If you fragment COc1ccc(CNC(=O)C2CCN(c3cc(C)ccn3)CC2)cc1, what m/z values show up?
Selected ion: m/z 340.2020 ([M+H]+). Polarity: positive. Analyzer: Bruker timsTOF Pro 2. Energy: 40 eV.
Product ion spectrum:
121.0655 100 C8H9O+
121.0776 15 C7H9N2+
203.1186 12 C12H15N2O+
175.1238 9 C11H15N2+
173.1081 3 C11H13N2+
147.0933 3 C9H11N2+
185.1084 2 C12H13N2+
91.0551 2 C7H7+
